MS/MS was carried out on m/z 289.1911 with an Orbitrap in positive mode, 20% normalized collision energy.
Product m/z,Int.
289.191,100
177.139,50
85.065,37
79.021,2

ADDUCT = [M+H]+
FORMULA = C17H24N2O2
SMILES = O=C(C1CCCCO1)N1CCC(Cc2cccnc2)CC1
